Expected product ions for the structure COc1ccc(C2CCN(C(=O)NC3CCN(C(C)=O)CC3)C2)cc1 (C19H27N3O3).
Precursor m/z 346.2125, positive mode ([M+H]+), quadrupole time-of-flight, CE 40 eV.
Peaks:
peak, Ion m/z, Height, Ion
1, 84.0809, 6, C5H10N+
2, 91.0545, 13, C7H7+
3, 107.0493, 9, C7H7O+
4, 119.0492, 10, C8H7O+
5, 121.0652, 13, C8H9O+
6, 127.0870, 10, C6H11N2O+
7, 129.0702, 8, C10H9+
8, 135.0444, 15, 
9, 146.0729, 16, 
10, 161.0964, 100, C11H13O+
11, 178.1228, 5, C11H16NO+
12, 204.1021, 8, C12H14NO2+
Ion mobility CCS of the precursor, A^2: 186.0
